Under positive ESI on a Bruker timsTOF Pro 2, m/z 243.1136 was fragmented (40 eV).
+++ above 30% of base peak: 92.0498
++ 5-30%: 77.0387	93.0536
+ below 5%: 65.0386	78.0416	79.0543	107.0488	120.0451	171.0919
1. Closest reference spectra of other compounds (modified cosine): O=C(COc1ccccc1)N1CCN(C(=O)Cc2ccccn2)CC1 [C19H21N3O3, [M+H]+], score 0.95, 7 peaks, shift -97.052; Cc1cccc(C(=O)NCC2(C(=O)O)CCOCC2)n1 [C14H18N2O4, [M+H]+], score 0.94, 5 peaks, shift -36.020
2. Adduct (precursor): [M+H-H2O]+
3. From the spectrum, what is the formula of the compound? C14H16N2O3
4. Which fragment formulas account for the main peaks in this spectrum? 92.0498 C6H6N+, 79.0543 C6H7+, 77.0387 C6H5+, 65.0386 C5H5+
5. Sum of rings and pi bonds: 8
6. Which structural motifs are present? carboxylic acid; amide; pyridine
7. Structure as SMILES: Cc1ccnc(C(=O)NC2CC2C2CC2C(=O)O)c1
8. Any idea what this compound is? (1RS,1'RS&,2RS,2'RS&)-2'-(4-methylpyridine-2-amido)-[1,1'-bi(cyclopropane)]-2-carboxylic acid
